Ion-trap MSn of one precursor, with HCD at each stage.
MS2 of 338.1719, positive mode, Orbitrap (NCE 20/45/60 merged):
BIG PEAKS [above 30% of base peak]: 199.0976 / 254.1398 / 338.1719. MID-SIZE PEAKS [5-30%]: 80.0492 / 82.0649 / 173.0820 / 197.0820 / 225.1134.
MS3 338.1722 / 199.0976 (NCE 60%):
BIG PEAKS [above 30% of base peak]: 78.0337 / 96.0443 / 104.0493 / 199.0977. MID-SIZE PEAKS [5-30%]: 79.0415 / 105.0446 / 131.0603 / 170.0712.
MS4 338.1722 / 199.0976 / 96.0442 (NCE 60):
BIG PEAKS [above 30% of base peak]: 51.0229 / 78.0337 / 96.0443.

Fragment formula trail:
C17H20N7O+, minus C6H9N3O gives C11H11N4+
Precursor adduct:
[M+H]+
Formula:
C17H19N7O
SMILES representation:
Cc1noc(CN2CCN(c3ccc(-c4ccccn4)nn3)CC2)n1
